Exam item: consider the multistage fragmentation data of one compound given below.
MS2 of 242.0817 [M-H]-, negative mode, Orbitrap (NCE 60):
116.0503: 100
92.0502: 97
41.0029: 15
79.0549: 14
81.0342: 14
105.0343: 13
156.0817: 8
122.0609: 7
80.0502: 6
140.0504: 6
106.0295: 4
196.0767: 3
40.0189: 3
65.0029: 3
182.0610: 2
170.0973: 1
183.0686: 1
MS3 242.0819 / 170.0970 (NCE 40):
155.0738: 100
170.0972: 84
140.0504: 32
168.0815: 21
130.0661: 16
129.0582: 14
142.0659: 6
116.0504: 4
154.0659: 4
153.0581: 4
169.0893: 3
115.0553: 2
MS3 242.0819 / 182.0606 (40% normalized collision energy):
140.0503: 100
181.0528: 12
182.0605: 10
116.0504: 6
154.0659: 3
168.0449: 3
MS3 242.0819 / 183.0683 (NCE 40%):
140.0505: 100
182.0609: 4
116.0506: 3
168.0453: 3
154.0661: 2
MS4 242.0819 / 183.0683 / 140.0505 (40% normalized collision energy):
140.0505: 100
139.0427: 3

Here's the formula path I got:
C14H12NO3-, minus C2O3 gives C12H12N-
C14H12NO3-, minus C2H4O2 gives C12H8NO-
C14H12NO3-, minus C2H3O2 gives C12H9NO-, minus C2H3O gives C10H6N-
1. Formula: C14H13NO3
2. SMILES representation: Cc1cc(=O)n(-c2ccccc2)c(C)c1C(=O)O
